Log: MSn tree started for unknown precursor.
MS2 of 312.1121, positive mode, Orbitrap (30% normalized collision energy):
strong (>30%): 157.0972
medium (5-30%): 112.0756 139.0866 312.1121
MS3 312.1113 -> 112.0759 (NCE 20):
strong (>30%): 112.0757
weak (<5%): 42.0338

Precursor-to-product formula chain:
C14H19ClN3O3+ -(C8H9ClN2O2)-> C6H10NO+
Question: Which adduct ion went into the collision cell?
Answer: [M+H]+
Question: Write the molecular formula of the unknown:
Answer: C14H18ClN3O3
Question: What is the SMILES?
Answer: NC(=O)C1(O)CCCN(CC(=O)Nc2ccccc2Cl)C1
